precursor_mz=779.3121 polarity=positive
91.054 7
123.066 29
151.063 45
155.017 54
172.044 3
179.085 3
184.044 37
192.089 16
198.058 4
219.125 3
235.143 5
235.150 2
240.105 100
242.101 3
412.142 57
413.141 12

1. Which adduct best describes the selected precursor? [2M+H]+
2. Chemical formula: C18H23N5O3S
3. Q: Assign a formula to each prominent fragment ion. 240.105 C12H18NO2S+, 219.125 C11H15N4O+, 192.089 C8H10N5O+, 151.063 C6H7N4O+, 123.066 C5H7N4+, 91.054 C7H7+
4. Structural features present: sulfonamide, benzene ring, pyrazole
5. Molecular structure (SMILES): Cc1ccc(S(=O)(=O)NC(CC(C)C)c2nc(-c3ccn(C)n3)no2)cc1
6. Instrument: Bruker timsTOF Pro 2
7. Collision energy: 60 eV
8. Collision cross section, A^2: 271.3
